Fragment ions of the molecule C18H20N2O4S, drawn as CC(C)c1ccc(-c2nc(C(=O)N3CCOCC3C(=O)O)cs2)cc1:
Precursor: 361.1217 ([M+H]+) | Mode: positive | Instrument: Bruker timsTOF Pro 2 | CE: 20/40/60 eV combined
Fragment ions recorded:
86.0615 : 3% (C4H8NO+)
116.0502 : 3%
130.0662 : 8%
158.0975 : 3%
160.0231 : 11% (C9H6NS+)
187.0461 : 3% (C11H9NS+)
202.0696 : 27% (C12H12NS+)
230.0647 : 100% (C13H12NOS+)
248.0751 : 16%
315.1170 : 18% (C17H19N2O2S+)
361.1232 : 42% (C18H21N2O4S+)
CCS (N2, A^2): 189.6
